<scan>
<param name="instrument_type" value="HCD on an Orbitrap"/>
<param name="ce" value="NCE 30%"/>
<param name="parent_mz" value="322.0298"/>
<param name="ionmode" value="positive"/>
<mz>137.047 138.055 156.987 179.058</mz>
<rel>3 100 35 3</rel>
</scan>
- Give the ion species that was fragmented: [M+H]+
- Anyone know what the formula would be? C15H12ClNO3S
- Give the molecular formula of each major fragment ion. 179.058 C9H9NO3+, 156.987 C7H6ClS+, 138.055 C7H8NO2+
- Annotation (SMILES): O=C(CSc1ccc(Cl)cc1)Nc1ccc2c(c1)OCO2
